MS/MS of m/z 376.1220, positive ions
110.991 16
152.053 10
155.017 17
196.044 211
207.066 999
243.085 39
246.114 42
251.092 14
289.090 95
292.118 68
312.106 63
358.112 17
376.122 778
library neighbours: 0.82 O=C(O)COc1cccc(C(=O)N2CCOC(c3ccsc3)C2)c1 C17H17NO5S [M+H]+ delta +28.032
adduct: [M+H]+
neutral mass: 375.1140
formula: C19H21NO5S
precursor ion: C19H22NO5S+
groups: carboxylic acid, amide, benzene ring, morpholine, thiophene
smiles: Cc1cc(C(=O)N2CCOC(c3ccsc3)C2)cc(C)c1OCC(=O)O
instrument: Bruker timsTOF Pro 2
collision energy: 20 eV
ccs: 189.7
